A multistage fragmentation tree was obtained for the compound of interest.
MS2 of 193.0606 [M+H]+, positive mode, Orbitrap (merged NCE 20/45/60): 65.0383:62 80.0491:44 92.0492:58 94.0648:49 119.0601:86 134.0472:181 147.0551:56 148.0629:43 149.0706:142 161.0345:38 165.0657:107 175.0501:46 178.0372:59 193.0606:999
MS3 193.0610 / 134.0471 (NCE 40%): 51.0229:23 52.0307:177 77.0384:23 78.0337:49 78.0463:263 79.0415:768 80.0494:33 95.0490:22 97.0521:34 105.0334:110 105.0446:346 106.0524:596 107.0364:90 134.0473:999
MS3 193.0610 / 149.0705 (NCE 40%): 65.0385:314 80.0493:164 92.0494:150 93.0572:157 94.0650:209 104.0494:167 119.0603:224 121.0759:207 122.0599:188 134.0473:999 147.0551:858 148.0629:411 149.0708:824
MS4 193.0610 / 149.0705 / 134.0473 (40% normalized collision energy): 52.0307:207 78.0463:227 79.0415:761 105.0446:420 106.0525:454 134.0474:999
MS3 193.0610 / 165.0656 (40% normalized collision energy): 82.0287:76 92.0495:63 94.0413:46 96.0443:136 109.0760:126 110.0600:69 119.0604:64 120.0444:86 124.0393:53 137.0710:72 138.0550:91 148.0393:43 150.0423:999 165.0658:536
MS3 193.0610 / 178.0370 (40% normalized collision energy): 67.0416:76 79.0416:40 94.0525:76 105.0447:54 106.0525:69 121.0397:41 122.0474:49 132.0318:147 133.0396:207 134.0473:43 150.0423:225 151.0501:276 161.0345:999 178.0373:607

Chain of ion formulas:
C9H9N2O3+, minus C2H3O2 gives C7H6N2O+
C9H9N2O3+, minus CO2 gives C8H9N2O+, minus CH3 gives C7H6N2O+
C9H9N2O3+, minus CO gives C8H9N2O2+
C9H9N2O3+, minus CH3 gives C8H6N2O3+
formula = C9H8N2O3
smiles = Cn1ncc2c(O)cc(C(=O)O)cc21
